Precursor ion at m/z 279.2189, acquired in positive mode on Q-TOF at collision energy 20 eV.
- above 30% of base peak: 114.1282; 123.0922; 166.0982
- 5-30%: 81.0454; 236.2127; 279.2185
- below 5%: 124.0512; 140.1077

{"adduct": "[M+H]+", "formula": "C15H26N4O", "smiles": "CCC1(CC)CN(C(=O)NCc2ccn(C(C)C)n2)C1"}
